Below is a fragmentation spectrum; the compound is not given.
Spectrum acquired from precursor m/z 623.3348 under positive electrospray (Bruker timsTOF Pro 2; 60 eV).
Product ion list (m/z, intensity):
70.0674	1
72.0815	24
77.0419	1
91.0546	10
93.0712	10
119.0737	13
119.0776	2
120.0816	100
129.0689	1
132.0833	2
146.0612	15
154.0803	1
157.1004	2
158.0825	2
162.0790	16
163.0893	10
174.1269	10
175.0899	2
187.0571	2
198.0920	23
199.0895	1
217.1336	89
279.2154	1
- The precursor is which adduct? [2M+H]+
- Formula: C18H21N3O2
- Which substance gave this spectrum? 3-(cyclopropylmethyl)-1-({4-[(2-oxo-1,2-dihydropyridin-1-yl)methyl]phenyl}methyl)urea
- 2D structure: O=C(NCc1ccc(Cn2ccccc2=O)cc1)NCC1CC1
